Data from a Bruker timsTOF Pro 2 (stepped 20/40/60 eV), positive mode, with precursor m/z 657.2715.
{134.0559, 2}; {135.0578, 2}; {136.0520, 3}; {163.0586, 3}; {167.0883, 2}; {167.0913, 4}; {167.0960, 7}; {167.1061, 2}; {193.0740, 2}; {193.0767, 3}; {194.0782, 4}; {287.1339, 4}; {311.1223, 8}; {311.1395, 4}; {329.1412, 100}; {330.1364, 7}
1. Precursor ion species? [2M+H]+
2. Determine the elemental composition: C17H17FN4O2
3. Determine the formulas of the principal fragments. 329.1412 C17H18FN4O2+; 167.0913 C7H11N4O+
4. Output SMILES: CN1CCn2nc(NC(=O)C3CC3c3ccc(F)cc3)cc2C1=O
